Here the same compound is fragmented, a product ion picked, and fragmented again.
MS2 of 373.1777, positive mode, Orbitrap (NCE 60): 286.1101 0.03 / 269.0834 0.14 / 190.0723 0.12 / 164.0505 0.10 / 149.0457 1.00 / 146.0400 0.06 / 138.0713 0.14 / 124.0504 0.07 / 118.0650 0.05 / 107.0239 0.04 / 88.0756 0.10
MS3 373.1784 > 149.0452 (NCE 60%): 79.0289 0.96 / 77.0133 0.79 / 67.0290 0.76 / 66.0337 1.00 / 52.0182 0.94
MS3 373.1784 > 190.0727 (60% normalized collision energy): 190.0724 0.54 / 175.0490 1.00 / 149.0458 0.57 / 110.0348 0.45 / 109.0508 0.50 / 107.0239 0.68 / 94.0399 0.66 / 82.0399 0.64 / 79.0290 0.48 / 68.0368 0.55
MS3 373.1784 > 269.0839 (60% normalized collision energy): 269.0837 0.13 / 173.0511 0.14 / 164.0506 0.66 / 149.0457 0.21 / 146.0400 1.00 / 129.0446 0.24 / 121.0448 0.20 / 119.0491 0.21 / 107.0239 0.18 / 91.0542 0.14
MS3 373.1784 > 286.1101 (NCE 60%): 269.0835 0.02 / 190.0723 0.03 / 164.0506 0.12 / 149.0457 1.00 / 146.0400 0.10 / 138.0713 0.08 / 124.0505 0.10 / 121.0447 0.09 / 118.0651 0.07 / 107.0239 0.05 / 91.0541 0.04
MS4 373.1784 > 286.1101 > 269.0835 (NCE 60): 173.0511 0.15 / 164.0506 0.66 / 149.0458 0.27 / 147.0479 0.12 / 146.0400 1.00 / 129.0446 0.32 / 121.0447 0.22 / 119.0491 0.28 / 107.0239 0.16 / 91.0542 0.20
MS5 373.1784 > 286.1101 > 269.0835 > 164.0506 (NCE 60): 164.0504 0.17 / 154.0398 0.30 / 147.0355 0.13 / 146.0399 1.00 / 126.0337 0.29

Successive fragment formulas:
C18H22FN6O2+ -(C12H17FN2O)-> C6H5N4O+
C18H22FN6O2+ -(C10H14FNO)-> C8H8N5O+
C18H22FN6O2+ -(C4H12N2O)-> C14H10FN4O+
C18H22FN6O2+ -(C4H9NO)-> C14H13FN5O+ -(H3N)-> C14H10FN4O+ -(C5H3N3)-> C9H7FNO+
Question: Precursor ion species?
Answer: [M+H]+
Question: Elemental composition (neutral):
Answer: C18H21FN6O2
Question: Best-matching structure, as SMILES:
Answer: Cn1ncc2c(=O)[nH]c(NCC(c3ccc(F)cc3)N3CCOCC3)nc21
